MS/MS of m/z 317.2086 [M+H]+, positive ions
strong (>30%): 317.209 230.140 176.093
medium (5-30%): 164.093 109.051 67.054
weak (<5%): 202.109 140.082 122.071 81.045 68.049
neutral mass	316.2012
formula	C16H24N6O
fragments	230.140 C12H16N5+, 176.093 C8H10N5+, 67.054 C5H7+
smiles	Cc1nc2ncnn2c(N2CCC(N3CCC(O)C3)CC2)c1C
instrument	Orbitrap ID-X
collision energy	NCE 20/45/60 merged
